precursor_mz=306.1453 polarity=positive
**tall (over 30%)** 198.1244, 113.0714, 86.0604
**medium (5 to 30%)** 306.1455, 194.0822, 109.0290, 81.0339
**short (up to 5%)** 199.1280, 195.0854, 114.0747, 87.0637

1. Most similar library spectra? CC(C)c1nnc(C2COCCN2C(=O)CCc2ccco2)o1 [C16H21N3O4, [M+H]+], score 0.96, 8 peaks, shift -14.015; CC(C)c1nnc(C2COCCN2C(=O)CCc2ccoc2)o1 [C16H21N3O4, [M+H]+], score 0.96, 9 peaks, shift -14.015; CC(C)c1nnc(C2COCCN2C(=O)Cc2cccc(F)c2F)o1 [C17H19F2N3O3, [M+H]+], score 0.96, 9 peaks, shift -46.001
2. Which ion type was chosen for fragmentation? [M+H]+
3. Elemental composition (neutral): C15H19N3O4
4. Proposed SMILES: CC(C)c1nnc(C2COCCN2C(=O)Cc2ccoc2)o1
5. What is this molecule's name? 2-(furan-3-yl)-1-{3-[5-(propan-2-yl)-1,3,4-oxadiazol-2-yl]morpholin-4-yl}ethan-1-one
6. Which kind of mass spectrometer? Bruker timsTOF Pro 2
7. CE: stepped 20/40/60 eV
8. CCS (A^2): 168.2
